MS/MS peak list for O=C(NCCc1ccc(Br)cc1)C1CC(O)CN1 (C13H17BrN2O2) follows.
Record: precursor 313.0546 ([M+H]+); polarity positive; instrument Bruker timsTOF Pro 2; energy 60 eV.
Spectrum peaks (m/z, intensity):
**below 5%** 103.054 [C8H7+]
**5-30%** 68.051 [C4H6N+], 78.048 [C6H6+], 182.981 [C8H8Br+]
**above 30% of base peak** 86.061 [C4H8NO+], 104.063 [C8H8+]
CCS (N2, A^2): 162.4
